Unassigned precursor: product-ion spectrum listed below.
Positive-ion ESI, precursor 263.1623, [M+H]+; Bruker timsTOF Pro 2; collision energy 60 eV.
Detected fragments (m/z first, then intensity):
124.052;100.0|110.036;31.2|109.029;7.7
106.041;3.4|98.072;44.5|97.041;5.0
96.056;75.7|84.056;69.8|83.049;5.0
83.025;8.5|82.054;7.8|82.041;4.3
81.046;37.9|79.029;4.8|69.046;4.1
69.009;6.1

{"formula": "C12H18N6O", "smiles": "Cc1cn[nH]c1NC(=O)Nc1cnn(CC(C)C)c1"}
